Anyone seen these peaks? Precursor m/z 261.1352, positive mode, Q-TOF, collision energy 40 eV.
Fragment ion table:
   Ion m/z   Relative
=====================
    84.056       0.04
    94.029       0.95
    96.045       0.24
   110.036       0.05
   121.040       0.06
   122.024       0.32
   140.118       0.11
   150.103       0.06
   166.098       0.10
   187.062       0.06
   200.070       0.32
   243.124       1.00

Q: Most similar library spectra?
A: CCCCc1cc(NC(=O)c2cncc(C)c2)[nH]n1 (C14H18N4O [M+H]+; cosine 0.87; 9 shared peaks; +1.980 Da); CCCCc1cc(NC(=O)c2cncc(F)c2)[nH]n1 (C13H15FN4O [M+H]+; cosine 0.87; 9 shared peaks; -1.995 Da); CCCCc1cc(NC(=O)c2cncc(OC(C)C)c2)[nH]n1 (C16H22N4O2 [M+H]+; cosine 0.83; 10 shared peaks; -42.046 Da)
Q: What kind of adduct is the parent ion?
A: [M+H]+
Q: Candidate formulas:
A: C13H16N4O2 (+2.3 ppm), C10H20ClF3N2 (+4.7 ppm), C8H17ClN8 (+5.6 ppm), C7H18F2N4O4 (-6.5 ppm), C8H16F4N4O (+7.3 ppm); 11 CHNOPSFCl formulas within 10 ppm
Q: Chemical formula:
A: C13H16N4O2
Q: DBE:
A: 8
Q: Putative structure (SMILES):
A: N(C(=O)c1cncc(O)c1)c1cc(CCCC)n[nH]1
